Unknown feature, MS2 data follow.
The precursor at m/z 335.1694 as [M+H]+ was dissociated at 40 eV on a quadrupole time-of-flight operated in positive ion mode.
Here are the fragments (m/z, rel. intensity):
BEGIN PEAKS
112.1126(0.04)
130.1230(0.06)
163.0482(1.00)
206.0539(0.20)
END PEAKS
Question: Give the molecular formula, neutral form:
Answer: C14H21F3N4O2
Question: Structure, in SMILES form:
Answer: CC1CN(C(=O)NCc2nccn2CC(F)(F)F)CC(C)(C)O1
